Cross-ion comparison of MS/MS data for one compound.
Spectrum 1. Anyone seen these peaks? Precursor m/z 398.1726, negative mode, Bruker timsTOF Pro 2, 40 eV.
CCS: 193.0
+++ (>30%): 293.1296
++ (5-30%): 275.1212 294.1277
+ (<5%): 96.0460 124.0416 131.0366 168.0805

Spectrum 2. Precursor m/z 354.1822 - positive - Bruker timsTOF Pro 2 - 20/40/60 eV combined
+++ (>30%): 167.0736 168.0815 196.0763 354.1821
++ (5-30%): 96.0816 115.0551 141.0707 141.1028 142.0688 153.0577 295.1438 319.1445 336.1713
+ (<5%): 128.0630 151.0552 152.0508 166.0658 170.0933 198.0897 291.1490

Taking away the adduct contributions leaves 353.1744 from 398.1726 as [M+HCOO]-, 353.1749 from 354.1822 as [M+H]+.
Formula: C20H23N3O3
Fragments: from the [M+H]+ precursor, 336.1713 C20H22N3O2+, 319.1445 C20H19N2O2+, 196.0763 C13H10NO+, 168.0815 C12H10N+, 167.0736 C12H9N+
Smiles: Cc1ccc(-c2cncc(C(=O)N3CCCC(O)(CC(N)=O)C3)c2)cc1
